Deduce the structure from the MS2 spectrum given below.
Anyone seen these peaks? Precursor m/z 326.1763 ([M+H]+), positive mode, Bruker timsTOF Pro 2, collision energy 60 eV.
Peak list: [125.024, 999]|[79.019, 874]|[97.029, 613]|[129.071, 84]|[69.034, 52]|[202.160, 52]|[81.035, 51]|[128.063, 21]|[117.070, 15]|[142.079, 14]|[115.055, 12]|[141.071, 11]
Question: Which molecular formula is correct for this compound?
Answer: C20H23NO3
Question: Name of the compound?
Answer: 5-({3,4-dihydro-1H-spiro[naphthalene-2,4'-piperidin]-1'-yl}methyl)furan-2-carboxylic acid
Question: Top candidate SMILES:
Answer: O=C(O)c1ccc(CN2CCC3(CCc4ccccc4C3)CC2)o1
